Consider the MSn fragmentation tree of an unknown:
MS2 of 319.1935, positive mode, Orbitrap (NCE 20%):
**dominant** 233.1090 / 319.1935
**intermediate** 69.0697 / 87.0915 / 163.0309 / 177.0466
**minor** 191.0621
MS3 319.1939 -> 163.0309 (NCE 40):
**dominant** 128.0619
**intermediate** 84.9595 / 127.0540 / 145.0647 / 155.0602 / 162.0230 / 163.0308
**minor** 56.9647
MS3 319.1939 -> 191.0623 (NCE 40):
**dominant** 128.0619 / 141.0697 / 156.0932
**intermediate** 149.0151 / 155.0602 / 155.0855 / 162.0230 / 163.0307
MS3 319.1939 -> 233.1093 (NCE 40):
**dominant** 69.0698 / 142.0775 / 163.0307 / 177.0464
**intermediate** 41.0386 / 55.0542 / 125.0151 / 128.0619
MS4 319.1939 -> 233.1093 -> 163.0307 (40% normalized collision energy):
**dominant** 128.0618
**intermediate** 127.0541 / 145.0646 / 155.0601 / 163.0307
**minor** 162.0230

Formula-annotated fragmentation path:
C19H28ClN2+ -(C9H20N2)-> C10H8Cl+
C19H28ClN2+ -(C7H16N2)-> C12H12Cl+
C19H28ClN2+ -(C4H10N2)-> C15H18Cl+ -(C5H10)-> C10H8Cl+
Ion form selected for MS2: [M+H]+
What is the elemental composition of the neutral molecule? C19H27ClN2
Compound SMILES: CC1(C)CCC(CN2CCNCC2)=C(c2ccc(Cl)cc2)C1
